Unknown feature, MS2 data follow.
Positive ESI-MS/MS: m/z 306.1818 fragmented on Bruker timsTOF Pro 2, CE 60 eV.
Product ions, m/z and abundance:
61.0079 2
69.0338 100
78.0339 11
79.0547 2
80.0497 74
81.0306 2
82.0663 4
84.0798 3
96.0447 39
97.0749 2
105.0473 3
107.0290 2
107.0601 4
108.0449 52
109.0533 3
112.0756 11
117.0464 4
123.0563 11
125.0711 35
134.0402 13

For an [M+H]+ ion, the uncharged species has mass 306.1818 - 1.0073 = 305.1745 Da.
10 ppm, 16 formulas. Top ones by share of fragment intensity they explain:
C9H23N9OS -0.3 ppm, 96%
C16H23N3O3 +1.9 ppm, 94%
C14H20FN7 -6.2 ppm, 97%
C9H20FN9O2 +7.0 ppm, 94%
C14H22F3N3O +9.9 ppm, 94%
Both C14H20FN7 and C16H23N3O3 rationalize the MS/MS pattern to the same extent, and the correct formula is C16H23N3O3 (+1.9 ppm, RDBE 7).
Peak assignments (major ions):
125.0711 C6H9N2O+, loss of C10H15NO2
123.0563 C6H7N2O+, loss of C10H17NO2
117.0464 C7H5N2+, loss of C9H19NO3
112.0756 C6H10NO+, loss of C10H14N2O2
108.0449 C6H6NO+, loss of C10H18N2O2
96.0447 C5H6NO+, loss of C11H18N2O2
80.0497 C5H6N+, loss of C11H18N2O3
78.0339 C5H4N+, loss of C11H20N2O3
69.0338 C4H5O+, loss of C12H19N3O2
Likely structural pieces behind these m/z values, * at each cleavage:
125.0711 *NC(=O)C1CCN(*)CC1
78.0339 *c1ccnc(*)c1
ID: CCOCC(=O)N1CCC(C(=O)Nc2cc(C)ccn2)CC1  FORMULA: C16H23N3O3
